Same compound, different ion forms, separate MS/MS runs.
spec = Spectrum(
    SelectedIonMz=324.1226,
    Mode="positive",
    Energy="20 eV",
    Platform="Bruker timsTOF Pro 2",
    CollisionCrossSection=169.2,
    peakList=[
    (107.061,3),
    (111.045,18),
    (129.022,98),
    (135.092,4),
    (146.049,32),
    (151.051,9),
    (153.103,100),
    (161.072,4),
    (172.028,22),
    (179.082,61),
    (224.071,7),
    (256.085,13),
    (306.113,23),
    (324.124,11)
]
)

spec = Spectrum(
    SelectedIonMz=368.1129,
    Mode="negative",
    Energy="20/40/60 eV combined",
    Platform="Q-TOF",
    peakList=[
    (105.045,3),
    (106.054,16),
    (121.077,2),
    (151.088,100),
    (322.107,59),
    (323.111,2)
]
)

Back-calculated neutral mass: 323.1153 from 324.1226 as [M+H]+, 323.1147 from 368.1129 as [M+HCOO]-.
{"formula": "C14H18ClN5O2", "fragments": "from the [M+HCOO]- precursor, 322.107 C14H17ClN5O2-; 151.088 C8H11N2O-; 106.054 C6H6N2-", "smiles": "C1(c2cn[nH]c2)OCCCC1C(=O)NCc1nn(C)cc1Cl"}
